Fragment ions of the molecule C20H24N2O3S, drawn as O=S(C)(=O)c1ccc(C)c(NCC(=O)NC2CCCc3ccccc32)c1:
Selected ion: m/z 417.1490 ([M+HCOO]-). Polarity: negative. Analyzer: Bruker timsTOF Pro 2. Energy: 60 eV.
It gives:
78.9861 <0.67> <CH3O2S-> / 91.0555 <0.17> <C7H7-> / 117.0586 <0.53> <C8H7N-> / 119.0742 <0.36> <C8H9N-> / 145.0535 <0.24> <C9H7NO-> /
169.0212 <0.28> <C7H7NO2S-> / 169.0323 <0.17> <C8H9O2S-> / 181.0203 <1.00> <C8H7NO2S-> / 183.0359 <0.35> <C8H9NO2S-> / 184.0443 <0.32> <C8H10NO2S-> /
194.0272 <0.25> <C9H8NO2S-> / 196.0433 <0.53> <C9H10NO2S-> / 198.0594 <0.18> <C9H12NO2S-> / 209.0161 <0.31> / 224.0381 <0.20> <C10H10NO3S-> /
241.0656 <0.25>
Ion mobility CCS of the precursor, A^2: 193.4
